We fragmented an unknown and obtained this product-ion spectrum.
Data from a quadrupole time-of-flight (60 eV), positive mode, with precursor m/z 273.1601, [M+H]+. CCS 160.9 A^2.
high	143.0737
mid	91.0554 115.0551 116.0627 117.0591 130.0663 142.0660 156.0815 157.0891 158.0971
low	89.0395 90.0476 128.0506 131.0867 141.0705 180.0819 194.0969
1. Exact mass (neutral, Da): 272.1525
2. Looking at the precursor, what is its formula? C16H21N2O2+
3. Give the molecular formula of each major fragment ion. 143.0737 C10H9N+, 142.0660 C10H8N+, 115.0551 C9H7+
4. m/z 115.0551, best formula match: C9H7+
5. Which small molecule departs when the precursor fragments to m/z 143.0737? C6H12NO2
6. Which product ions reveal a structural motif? 130.0663 = indolylmethyl (quinolinium)
7. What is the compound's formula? C16H20N2O2
8. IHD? 8
9. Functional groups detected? amide; alcohol; benzene ring; indole
10. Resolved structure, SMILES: Cc1cccc2c(CCNC(=O)C3(O)CCC3)c[nH]c12
